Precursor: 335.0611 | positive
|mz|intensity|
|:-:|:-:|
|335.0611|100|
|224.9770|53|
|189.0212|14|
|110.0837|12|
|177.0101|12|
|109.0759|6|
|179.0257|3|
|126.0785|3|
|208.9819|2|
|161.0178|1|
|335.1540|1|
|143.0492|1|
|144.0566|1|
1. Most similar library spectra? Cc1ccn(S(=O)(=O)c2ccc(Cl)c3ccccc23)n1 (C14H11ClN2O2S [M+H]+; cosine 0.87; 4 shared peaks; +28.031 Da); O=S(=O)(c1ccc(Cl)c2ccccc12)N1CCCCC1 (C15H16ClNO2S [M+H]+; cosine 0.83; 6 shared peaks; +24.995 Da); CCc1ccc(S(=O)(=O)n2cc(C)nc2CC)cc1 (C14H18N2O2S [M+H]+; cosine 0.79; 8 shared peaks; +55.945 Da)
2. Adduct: [M+H]+
3. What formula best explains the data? C16H15ClN2O2S
4. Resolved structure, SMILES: CCc1nc(C)cn1S(=O)(=O)c1ccc(Cl)c2ccccc12
5. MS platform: Orbitrap ID-X
6. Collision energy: NCE 20%
